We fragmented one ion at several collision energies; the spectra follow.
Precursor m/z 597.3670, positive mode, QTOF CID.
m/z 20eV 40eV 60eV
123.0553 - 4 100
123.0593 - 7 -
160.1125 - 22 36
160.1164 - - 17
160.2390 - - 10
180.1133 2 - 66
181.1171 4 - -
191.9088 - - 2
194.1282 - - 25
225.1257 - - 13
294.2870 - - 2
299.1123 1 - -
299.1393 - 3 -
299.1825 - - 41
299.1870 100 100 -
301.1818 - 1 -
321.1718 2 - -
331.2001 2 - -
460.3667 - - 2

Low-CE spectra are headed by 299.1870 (C17H23N4O+); high-CE spectra are headed by 123.0553 (C6H7N2O+).
- Which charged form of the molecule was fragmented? [2M+H]+
- Formula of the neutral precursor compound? C17H22N4O
- Give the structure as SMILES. CCn1cc(C(=O)N2Cc3ccccc3N(C)CC2C)cn1
